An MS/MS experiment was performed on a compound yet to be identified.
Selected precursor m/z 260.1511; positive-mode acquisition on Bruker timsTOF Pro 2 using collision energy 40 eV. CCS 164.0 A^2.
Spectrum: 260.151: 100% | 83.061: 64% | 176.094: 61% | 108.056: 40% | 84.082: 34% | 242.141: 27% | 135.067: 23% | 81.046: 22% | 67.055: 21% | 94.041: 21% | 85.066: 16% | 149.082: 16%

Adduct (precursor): [M+H]+. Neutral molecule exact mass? 259.1433. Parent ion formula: C13H18N5O+. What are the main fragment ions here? 176.094 C8H10N5+, 108.056 C5H6N3+, 83.061 C4H7N2+. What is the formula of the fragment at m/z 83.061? C4H7N2+. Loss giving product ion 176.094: C5H8O. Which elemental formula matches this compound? C13H17N5O. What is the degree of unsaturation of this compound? 8. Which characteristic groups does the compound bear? alcohol; aniline nitrogen; imidazole. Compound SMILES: n1c(NC2CCCC2O)cncc1-n1ccnc1C.
